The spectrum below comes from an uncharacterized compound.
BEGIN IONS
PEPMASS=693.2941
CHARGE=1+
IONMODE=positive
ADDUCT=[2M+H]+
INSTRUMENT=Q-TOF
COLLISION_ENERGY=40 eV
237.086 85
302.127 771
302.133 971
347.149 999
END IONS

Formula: C20H18N4O2. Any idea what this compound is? 2-phenyl-2-[(6-phenylpyridazin-4-yl)formamido]propanamide. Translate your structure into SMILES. CC(NC(=O)c1cnnc(-c2ccccc2)c1)(C(N)=O)c1ccccc1.
